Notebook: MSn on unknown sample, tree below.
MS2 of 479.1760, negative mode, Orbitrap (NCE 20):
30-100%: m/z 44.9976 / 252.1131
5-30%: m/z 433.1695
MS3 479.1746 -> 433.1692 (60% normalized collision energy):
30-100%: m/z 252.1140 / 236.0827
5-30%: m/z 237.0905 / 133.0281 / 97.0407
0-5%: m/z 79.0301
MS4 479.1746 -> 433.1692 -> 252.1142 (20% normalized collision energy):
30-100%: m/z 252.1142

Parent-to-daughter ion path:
C25H27N4O4S- -(CH2O2)-> C24H25N4O2S- -(C9H11NOS)-> C15H14N3O-
ADDUCT: [M+HCOO]-
FORMULA: C24H26N4O2S
SMILES: CC(C)c1ccc(-c2cc3c(=O)n(CCC(=O)NCCc4cccs4)ccn3n2)cc1
